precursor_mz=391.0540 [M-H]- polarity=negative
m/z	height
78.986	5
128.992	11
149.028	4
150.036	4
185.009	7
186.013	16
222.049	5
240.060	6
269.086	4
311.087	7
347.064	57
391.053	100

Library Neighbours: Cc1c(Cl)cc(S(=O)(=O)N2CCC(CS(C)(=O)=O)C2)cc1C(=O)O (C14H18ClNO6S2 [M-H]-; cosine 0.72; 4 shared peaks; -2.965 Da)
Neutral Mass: 392.0609
Candidate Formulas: C15H18ClFN2O5S (+1.0 ppm), C12H20F3N2O3PS2 (+2.0 ppm), C11H8F4N8O4 (+2.1 ppm); 222 CHNOPSFCl formulas within 10 ppm
Formula: C15H18ClFN2O5S
Fragments: 347.064 C14H17ClFN2O3S-, 186.013 C8H6ClFNO-, 128.992 C6H3ClF-
Smiles: CS(=O)(=O)N1CCC(N(CC(=O)O)C(=O)c2ccc(F)c(Cl)c2)CC1
Instrument: Bruker timsTOF Pro 2
Collision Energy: 20/40/60 eV combined
Ccs: 185.0
